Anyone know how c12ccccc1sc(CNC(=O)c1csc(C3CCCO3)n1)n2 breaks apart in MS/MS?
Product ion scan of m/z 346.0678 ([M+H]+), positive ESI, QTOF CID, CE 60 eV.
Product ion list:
# MINOR (up to 5%)
77.0393 136.0225
# MODERATE (5 to 30%)
104.0501 108.0033 121.0111 182.0276
# MAJOR (over 30%)
71.0499 148.0219
Collision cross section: 184.1
